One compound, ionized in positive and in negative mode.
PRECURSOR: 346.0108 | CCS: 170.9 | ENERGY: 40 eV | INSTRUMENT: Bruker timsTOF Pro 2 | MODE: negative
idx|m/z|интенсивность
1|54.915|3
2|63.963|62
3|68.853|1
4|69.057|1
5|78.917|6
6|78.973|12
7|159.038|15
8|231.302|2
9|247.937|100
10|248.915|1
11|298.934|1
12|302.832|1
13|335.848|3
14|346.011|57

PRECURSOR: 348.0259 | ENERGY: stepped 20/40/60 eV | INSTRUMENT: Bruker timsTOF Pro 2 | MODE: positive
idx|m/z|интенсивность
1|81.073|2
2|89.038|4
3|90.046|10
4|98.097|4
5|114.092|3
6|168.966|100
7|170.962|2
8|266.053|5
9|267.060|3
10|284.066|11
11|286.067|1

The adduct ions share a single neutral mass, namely 347.0181 from 346.0108 as [M-H]-, 347.0186 from 348.0259 as [M+H]+.
Q: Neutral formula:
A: C13H18BrNO3S
Q: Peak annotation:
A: from the [M-H]- precursor, 247.937 C7H7BrNO2S-; 78.973 HNO2S-; 63.963 O2S-
Q: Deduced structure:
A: O=S(=O)(Cc1ccc(Br)cc1)NC1CCCCC1O
